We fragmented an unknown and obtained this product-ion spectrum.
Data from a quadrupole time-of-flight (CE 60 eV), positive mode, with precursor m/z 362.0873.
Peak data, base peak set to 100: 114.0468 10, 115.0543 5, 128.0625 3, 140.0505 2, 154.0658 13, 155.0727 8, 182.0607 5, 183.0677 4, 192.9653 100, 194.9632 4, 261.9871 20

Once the [M+H]+ adduct is accounted for, M = 362.0873 - 1.0073 = 361.0800 Da.
Elemental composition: C17H20BrN3O, +2.9 ppm, RDBE 9.
Proposed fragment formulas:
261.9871 C12H9BrNO+, loss of C5H12N2
183.0677 C12H9NO+, loss of C5H12BrN2
182.0607 C12H8NO+, loss of C5H13BrN2
155.0727 C11H9N+, loss of C6H12BrN2O
154.0658 C11H8N+, loss of C6H13BrN2O
Explained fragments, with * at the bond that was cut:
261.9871 *C(=O)c1ccc(-c2ccccc2Br)n1C
183.0677 *C(=O)c1ccc(-c2ccccc2*)n1C
182.0607 *C(=O)c1ccc(-c2ccccc2*)n1C
155.0727 *c1ccccc1-c1ccc(*)n1C
Answer: C17H20BrN3O, Cn1c(C(=O)N2CCC(CN)C2)ccc1-c1ccccc1Br
